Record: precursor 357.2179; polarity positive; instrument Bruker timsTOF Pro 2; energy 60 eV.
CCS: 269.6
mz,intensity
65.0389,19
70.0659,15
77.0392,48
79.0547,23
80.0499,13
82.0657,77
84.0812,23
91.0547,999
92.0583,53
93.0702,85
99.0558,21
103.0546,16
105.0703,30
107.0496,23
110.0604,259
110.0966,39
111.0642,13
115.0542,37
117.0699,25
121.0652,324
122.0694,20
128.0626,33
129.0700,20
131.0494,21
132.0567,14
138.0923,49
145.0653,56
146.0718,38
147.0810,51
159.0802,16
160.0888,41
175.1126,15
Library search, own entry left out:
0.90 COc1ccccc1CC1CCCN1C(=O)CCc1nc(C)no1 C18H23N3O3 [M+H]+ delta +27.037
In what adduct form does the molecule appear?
[M+H]+
Q: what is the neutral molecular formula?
C21H28N2O3
Ring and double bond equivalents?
9
Tentative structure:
CCc1noc(CC)c1CC(=O)N1CCCC1Cc1ccccc1OC
What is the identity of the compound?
2-(3,5-diethyl-1,2-oxazol-4-yl)-1-{2-[(2-methoxyphenyl)methyl]pyrrolidin-1-yl}ethan-1-one
